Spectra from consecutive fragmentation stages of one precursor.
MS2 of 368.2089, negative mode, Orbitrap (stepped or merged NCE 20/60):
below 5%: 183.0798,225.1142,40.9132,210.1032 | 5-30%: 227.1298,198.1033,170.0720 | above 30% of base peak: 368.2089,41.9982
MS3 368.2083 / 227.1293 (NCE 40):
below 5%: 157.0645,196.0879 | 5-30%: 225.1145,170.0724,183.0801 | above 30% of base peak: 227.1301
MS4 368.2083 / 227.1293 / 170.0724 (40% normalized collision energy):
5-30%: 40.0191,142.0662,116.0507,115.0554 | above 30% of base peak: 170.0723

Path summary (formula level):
C20H26N5O2-, minus C7H11NO2 gives C13H15N4-, minus C3H7N gives C10H8N3-
Q: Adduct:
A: [M-H]-
Q: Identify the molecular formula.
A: C20H27N5O2
Q: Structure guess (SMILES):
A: CN(C(=O)N1CCC(c2nc(-c3ccccc3)n[nH]2)CC1)C1CCOCC1
